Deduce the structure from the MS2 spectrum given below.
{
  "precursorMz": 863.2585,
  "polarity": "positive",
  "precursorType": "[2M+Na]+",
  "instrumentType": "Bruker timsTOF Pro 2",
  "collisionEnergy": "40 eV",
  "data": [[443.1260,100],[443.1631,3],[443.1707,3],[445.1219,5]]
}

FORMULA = C23H21ClN4O2
SMILES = Cc1onc(-c2ccccc2Cl)c1C(=O)NCc1nccn1CCc1ccccc1
